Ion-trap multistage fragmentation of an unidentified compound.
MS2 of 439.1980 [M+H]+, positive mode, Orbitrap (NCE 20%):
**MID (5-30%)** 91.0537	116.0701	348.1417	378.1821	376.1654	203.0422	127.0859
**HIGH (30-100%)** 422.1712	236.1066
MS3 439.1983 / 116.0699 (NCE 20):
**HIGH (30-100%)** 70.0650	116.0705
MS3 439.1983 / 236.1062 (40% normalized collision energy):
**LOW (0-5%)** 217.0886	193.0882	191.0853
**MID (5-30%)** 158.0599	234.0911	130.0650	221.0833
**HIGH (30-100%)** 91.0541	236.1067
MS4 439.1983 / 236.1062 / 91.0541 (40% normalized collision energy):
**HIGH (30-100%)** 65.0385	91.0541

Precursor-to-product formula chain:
C23H27N4O5+, minus C18H17N3O3 gives C5H10NO2+
C23H27N4O5+, minus C7H13N3O4 gives C16H14NO+, minus C9H7NO gives C7H7+
What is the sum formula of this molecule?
C23H26N4O5
Class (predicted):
Amino acids, peptides, and analogues
Title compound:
EiM08-12174
Structure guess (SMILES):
N(C(=O)Cn1ccc2ccc(OCc3ccccc3)cc21)C(CCCNC(N)=O)C(=O)O
